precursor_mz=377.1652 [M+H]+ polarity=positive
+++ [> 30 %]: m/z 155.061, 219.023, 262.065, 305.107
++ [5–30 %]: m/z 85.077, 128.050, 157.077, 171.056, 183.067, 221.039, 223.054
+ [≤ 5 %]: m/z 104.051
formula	C18H24N4O3S
fragments	305.107 C14H17N4O2S+, 262.065 C12H12N3O2S+, 157.077 C10H9N2+, 155.061 C10H7N2+, 85.077 C4H9N2+
groups	tertiary amine; sulfonamide; benzene ring; morpholine; pyrimidine
smiles	CC1(C)COCCN1CCNS(=O)(=O)c1cnc(-c2ccccc2)nc1
instrument	Bruker timsTOF Pro 2
collision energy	40 eV
ccs	193.0
